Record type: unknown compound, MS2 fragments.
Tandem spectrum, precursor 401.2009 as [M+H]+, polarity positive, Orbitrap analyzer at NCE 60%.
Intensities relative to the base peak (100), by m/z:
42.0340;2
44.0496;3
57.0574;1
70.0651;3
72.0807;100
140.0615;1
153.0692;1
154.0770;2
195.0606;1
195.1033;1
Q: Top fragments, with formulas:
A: 72.0807 C4H10N+; 70.0651 C4H8N+
Q: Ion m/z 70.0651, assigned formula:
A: C4H8N+
Q: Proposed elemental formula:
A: C21H28N4O2S
Q: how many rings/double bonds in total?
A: 10
Q: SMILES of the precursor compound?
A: Cc1cccc(NC(=O)CSc2nc(=O)n(CCN(C)C)c3c2CCC3)c1C
